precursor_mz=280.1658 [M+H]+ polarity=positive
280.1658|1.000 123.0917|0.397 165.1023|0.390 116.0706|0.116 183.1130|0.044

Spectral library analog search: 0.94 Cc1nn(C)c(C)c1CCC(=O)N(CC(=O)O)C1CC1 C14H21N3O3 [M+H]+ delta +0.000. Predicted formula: C14H21N3O3. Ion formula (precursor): C14H22N3O3+. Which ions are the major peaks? 165.1023 C9H13N2O+, 123.0917 C7H11N2+, 116.0706 C5H10NO2+. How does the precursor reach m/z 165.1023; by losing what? C5H9NO2. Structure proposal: C(Cc1c(C)nn(C)c1C)C(=O)N1CCCC1C(=O)O. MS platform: Orbitrap ID-X. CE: NCE 20%.
